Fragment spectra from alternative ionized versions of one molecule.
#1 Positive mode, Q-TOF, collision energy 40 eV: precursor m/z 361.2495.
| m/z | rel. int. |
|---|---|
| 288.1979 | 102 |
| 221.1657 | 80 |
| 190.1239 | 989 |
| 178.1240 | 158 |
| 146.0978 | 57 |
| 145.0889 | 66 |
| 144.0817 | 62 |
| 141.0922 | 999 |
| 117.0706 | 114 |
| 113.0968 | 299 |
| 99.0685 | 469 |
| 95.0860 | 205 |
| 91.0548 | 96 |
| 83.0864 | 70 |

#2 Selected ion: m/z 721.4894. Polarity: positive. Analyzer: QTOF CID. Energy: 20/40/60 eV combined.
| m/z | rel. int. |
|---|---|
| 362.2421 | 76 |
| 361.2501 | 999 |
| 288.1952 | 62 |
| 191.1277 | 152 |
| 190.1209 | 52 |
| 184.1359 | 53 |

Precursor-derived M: 360.2422 from 361.2495 as [M+H]+, 360.2411 from 721.4894 as [2M+H]+.
Formula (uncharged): C21H32N2O3. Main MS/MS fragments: from the [M+H]+ precursor, 190.1239 C12H16NO+; 141.0922 C8H13O2+; 113.0968 C7H13O+; 99.0685 C5H9NO+; 95.0860 C7H11+. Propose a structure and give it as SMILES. CCC1CC(C(=O)N(C)CC2OCCN(C)C2c2ccccc2)CCO1.
